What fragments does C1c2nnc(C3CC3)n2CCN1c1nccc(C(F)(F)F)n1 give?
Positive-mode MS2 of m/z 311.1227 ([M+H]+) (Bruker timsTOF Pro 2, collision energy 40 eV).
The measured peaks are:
311.1227 14 C13H14F3N6+
202.0588 6 C8H7F3N3+
190.0593 100 C7H7F3N3+
170.0527 6 C7H6F2N3+
169.0447 3
148.0873 3 C8H10N3+
122.0718 69 C6H8N3+
68.0499 21
CCS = 169.0
